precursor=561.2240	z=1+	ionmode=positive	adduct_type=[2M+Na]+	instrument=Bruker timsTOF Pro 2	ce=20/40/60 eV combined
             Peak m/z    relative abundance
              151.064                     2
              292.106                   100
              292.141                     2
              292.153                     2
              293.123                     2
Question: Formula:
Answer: C15H15N3O2
Question: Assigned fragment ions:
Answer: 292.106 C15H15N3NaO2+
